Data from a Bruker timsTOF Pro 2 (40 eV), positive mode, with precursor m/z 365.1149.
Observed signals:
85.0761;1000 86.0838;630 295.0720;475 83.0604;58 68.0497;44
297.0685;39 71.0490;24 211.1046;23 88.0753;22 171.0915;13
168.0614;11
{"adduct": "[M+H]+", "formula": "C15H19F3N2O3S", "smiles": "CC(C)C(=O)N1CCN(S(=O)(=O)c2ccccc2C(F)(F)F)CC1"}
